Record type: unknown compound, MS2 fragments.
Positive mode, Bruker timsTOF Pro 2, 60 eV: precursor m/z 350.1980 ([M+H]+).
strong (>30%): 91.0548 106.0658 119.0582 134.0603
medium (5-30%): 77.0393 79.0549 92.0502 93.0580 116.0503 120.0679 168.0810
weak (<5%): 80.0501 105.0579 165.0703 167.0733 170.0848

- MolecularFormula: C20H23N5O
- SMILES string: Cc1cc(C)n(Cc2cccc(C(=O)NC3CCc4[nH]ncc4C3)c2)n1
